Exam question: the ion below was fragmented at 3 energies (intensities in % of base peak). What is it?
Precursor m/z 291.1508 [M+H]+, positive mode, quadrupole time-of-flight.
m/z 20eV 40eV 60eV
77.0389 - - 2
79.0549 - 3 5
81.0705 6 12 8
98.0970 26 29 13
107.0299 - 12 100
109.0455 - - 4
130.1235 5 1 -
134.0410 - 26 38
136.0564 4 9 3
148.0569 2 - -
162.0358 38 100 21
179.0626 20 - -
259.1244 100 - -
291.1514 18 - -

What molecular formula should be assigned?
C16H19FN2O2
SMILES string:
C1CCC(NC(=O)c2cc3c(F)cccc3[nH]2)C(OC)C1
